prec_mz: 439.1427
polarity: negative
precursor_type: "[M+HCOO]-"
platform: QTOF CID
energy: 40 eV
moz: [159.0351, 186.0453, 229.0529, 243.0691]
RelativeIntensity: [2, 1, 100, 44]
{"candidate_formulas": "C20H27Cl2F3 (+0.8 ppm), C21H19FN4O3 (+1.0 ppm), C16H19F5N4O2 (+4.3 ppm), C20H27ClN2O2S (-9.3 ppm); 145 CHNOPSFCl formulas within 10 ppm", "formula": "C21H19FN4O3", "smiles": "O=c1c2cnn(-c3ccc(F)cc3)c2ncn1CC(O)COCc1ccccc1"}
